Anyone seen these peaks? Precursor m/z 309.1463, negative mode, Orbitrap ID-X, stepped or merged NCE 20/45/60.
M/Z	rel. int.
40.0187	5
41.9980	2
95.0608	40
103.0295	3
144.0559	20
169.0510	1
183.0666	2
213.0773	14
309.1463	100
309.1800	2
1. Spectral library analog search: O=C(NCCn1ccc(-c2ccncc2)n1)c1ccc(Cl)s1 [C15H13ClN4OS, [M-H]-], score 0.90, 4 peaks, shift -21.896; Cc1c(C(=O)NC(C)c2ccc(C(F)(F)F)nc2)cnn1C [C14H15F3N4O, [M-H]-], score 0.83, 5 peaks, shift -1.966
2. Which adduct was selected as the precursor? [M-H]-
3. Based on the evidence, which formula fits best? C16H18N6O
4. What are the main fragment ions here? 213.0773 C11H9N4O-, 144.0559 C8H6N3-, 103.0295 C6H3N2-, 95.0608 C5H7N2-, 40.0187 C2H2N-
5. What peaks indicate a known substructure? 41.9980 = cyanate
6. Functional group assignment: amide; pyridine; pyrazole
7. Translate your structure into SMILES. Cc1cc(C)n(CCNC(=O)c2cc(-c3ccccn3)n[nH]2)n1
